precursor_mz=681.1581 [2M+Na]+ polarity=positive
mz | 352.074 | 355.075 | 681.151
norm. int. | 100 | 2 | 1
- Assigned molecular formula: C16H15N3O3S
- MS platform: Bruker timsTOF Pro 2
- Collision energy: 20 eV
- CCS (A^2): 294.9
